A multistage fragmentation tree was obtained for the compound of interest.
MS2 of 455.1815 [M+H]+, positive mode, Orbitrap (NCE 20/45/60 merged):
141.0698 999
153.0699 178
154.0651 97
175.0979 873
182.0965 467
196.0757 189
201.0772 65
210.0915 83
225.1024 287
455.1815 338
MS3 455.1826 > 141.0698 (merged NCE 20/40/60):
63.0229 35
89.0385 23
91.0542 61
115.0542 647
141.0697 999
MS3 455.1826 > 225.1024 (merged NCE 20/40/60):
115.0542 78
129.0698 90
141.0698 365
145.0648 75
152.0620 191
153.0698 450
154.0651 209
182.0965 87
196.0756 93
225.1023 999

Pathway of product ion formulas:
C25H23N6O3+ -(C14H14N6O3)-> C11H9+
C25H23N6O3+ -(C11H10N4O2)-> C14H13N2O+
- Molecular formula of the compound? C25H22N6O3
- Resolved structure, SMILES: Cc1nc(-c2ccc(NC(=O)CN3C(=O)NC(C)(c4ccc5ccccc5c4)C3=O)cc2)n[nH]1
